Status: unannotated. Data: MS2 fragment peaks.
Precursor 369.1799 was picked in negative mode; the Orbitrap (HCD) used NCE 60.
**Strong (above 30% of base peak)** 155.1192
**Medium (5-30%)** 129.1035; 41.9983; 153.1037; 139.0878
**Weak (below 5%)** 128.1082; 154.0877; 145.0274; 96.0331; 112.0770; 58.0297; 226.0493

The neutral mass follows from [M-H]- as 369.1799 + 1.0073 = 370.1872 Da.
Mass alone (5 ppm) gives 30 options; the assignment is C19H25F3N2O2, error +1.0 ppm, RDBE 7.
Fragment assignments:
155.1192 C8H15N2O-, loss of C11H9F3O
153.1037 C8H13N2O-, loss of C11H11F3O
139.0878 C7H11N2O-, loss of C12H13F3O
129.1035 C6H13N2O-, loss of C13H11F3O
41.9983 CNO-, loss of C18H24F3NO; cyanate
This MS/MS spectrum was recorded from CCC(C)C(NC(C)=O)C(=O)NC1CC(c2ccc(C(F)(F)F)cc2)C1, which has the formula C19H25F3N2O2.
Configuration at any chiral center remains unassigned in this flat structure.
